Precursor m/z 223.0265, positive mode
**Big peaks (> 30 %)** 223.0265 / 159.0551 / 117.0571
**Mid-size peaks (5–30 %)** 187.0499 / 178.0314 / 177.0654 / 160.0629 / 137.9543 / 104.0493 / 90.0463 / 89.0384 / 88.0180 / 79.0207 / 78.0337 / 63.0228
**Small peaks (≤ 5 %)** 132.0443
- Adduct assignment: [M+H-H2O]+
- Formula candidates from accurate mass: C8H11ClF2N2S (-0.7 ppm), C8H5FN4O4 (+1.3 ppm), C10H9ClN2O3 (-1.6 ppm), C7H12O7S (-2.4 ppm), C8H13FO3S2 (+3.2 ppm); 8 CHNOPSFCl formulas within 5 ppm
- What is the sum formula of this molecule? C10H9ClN2O3
- Assign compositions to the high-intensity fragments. 187.0499 C10H7N2O2+; 159.0551 C9H7N2O+; 117.0571 C8H7N+; 104.0493 C7H6N+; 88.0180 C6H2N+
- Inferred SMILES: N1(c2cc(C(=O)O)ccc2Cl)CCNC1=O
- Instrument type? Orbitrap ID-X, MSn scans merged into one pseudo-MS2
- CE: NCE 20/40/45/60 merged
